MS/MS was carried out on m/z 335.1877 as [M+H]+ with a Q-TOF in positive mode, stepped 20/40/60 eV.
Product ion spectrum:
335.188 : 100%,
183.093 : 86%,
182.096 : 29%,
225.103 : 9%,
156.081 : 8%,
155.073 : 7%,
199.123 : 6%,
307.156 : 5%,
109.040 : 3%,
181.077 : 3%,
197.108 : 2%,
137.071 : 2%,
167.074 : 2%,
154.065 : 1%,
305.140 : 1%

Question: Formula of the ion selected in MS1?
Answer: C20H23N4O+
Question: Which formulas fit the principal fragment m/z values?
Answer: 225.103 C14H13N2O+, 183.093 C12H11N2+, 182.096 C13H12N+, 156.081 C11H10N+, 155.073 C11H9N+
Question: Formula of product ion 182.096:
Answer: C13H12N+
Question: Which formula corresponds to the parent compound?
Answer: C20H22N4O
Question: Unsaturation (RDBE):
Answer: 12
Question: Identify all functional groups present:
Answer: amide; benzene ring; pyridine; pyrazole
Question: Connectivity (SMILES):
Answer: CCn1nc(C)cc1C(=O)NC(C)c1ccc(-c2ccncc2)cc1
